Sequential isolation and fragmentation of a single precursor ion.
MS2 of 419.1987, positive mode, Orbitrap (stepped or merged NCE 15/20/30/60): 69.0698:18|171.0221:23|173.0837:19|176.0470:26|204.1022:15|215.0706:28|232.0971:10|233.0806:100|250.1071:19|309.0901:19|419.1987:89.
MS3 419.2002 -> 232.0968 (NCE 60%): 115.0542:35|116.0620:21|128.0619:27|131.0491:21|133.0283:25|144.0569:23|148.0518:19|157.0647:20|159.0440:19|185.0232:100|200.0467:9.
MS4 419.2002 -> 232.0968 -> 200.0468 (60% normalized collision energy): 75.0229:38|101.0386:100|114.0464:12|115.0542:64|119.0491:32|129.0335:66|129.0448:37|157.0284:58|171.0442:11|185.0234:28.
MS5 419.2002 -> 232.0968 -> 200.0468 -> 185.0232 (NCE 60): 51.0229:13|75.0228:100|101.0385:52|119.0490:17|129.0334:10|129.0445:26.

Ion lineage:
C22H31N2O4S+ -(C9H17NOS)-> C13H14NO3+ -(CH6N)-> C12H8O3+ -(CH3)-> C11H5O3+
- Which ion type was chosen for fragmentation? [M+H]+
- Top-ranked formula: C22H30N2O4S
- Tentative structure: COc1ccc(OC)c(C2NC(=S)NC(C)=C2C(=O)OC2CCC(C)C(C)C2)c1
